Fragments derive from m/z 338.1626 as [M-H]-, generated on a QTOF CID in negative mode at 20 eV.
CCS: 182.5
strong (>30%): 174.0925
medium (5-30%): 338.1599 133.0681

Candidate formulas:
C18H21N5O2 (+1.0 ppm), C12H27Cl2N7 (-1.8 ppm), C16H26N3O3P (-3.8 ppm), C13H19F2N9 (-9.6 ppm); 33 CHNOPSFCl formulas within 10 ppm
Elemental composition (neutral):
C18H21N5O2
Top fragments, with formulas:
174.0925 C11H12NO-
Degree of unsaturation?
11
Elucidated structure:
N(Cc1nnc2n1CCC2)C(=O)NC(C)c1oc2ccccc2c1C
